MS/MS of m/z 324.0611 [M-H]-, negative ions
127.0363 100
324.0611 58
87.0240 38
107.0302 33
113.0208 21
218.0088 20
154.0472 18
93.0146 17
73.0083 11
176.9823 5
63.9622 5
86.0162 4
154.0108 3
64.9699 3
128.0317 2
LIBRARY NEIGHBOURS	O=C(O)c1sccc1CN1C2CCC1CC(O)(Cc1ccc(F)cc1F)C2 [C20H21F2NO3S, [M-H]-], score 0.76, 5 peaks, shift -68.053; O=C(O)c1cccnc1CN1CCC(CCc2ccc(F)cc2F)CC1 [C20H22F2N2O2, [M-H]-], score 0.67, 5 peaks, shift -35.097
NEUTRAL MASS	325.0697
FORMULA	C14H13F2N3O2S
FRAGMENTS	218.0088 C8H6F2NO2S-, 113.0208 C6H3F2-, 93.0146 C6H2F-
RDBE	9
SMILES	O=S(=O)(NC1CN(c2ccccn2)C1)c1cc(F)cc(F)c1
INSTRUMENT	Orbitrap ID-X, MSn scans merged into one pseudo-MS2
COLLISION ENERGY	merged NCE 20/40/45/60
